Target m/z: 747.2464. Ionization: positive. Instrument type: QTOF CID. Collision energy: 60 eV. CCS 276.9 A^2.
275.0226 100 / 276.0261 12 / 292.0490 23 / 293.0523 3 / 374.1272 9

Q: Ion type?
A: [2M+H]+
Q: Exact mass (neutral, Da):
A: 373.1193
Q: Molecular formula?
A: C19H20ClN3O3
Q: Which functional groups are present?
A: amide; benzene ring; pyridine; aryl chloride
Q: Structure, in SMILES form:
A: O=C(Nc1ccc(Cl)c(C(=O)NC2CCCCC2)c1)c1cc[nH]c(=O)c1
